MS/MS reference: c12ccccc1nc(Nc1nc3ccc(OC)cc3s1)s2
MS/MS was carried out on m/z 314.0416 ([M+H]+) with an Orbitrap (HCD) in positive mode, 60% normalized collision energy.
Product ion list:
+++ [>30%]	111.014, 124.021, 254.051, 271.023, 299.018
++ [5-30%]	80.049, 93.057, 108.044, 110.060, 135.014, 136.021, 139.008, 149.017, 154.032, 165.012, 175.020, 192.989, 239.027, 272.007, 314.042
